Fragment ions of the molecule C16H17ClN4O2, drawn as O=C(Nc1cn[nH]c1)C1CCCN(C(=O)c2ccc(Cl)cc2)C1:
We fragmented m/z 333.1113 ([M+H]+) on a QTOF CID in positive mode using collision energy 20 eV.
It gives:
138.995 | 45 (C7H4ClO+)
177.114 | 8 (C9H13N4+)
222.068 | 13 (C12H13ClNO+)
250.063 | 100 (C13H13ClNO2+)
315.101 | 6 (C16H16ClN4O+)
333.111 | 30 (C16H18ClN4O2+)
Ion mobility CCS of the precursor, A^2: 181.7
